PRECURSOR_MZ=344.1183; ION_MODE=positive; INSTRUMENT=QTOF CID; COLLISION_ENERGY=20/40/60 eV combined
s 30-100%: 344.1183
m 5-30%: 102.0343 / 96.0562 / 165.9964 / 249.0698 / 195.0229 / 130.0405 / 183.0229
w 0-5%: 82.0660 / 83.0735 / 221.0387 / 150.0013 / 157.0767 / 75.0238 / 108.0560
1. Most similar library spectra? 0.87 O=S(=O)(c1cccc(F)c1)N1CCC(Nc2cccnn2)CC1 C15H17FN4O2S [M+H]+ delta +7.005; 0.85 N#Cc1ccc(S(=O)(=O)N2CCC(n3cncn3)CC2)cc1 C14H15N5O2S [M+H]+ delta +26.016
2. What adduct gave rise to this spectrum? [M+H]+
3. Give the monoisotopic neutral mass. 343.1103
4. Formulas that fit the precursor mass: C16H17N5O2S (+2.1 ppm), C8H13F4N9O2 (-5.3 ppm), C13H23F2NO3S2 (+6.6 ppm), C8H16ClF2N9O2 (+7.8 ppm); 73 CHNOPSFCl formulas within 10 ppm
5. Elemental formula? C16H17N5O2S
6. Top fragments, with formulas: 165.9964 C7H4NO2S+; 102.0343 C7H4N+; 96.0562 C4H6N3+
7. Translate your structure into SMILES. N#Cc1ccccc1S(=O)(=O)N1CCC(Nc2cccnn2)CC1
